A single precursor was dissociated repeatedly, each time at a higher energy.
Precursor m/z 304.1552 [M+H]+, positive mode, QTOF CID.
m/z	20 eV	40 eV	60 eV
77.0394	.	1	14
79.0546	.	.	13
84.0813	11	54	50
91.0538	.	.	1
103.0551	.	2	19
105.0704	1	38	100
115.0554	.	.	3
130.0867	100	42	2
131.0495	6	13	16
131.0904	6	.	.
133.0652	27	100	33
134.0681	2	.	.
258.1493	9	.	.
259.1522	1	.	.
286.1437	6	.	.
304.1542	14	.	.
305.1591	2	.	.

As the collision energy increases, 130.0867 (C6H12NO2+) gives way to 105.0704 (C8H9+) as the dominant ion.
Main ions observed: 133.0652 C9H9O+; 131.0495 C9H7O+; 130.0867 C6H12NO2+; 105.0704 C8H9+; 103.0551 C8H7+; 84.0813 C5H10N+; 79.0546 C6H7+; 77.0394 C6H5+
Proposed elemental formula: C17H21NO4
In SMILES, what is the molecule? C1CCN(C(=O)CC2CCOc3ccccc32)C(C(=O)O)C1
